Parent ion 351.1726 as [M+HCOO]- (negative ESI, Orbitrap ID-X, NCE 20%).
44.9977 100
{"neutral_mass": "306.1744", "formula": "C17H23FN2O2", "smiles": "CCCCNC(=O)C1CCN(C(=O)c2ccccc2F)CC1"}
